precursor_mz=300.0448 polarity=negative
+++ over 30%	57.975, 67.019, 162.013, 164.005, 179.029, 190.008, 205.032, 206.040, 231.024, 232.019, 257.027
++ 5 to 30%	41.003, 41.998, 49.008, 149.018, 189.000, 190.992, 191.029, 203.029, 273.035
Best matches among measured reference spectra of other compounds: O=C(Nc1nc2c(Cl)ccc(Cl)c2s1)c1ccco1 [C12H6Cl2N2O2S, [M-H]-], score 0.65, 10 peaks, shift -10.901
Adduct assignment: [M-H]-
Candidate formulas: C14H11N3O3S (-0.1 ppm), C12H13FNO5P (+1.8 ppm), C9H14F3N3OS2 (-3.2 ppm), C7H14ClFN5O3P (+4.6 ppm); 27 CHNOPSFCl formulas within 5 ppm
Formula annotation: C14H11N3O3S
Equivalents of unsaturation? 11
Molecular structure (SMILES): CC(=O)Nc1ccc2nc(NC(=O)c3ccco3)sc2c1
Which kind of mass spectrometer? Orbitrap ID-X
Which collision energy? 60% (normalized)
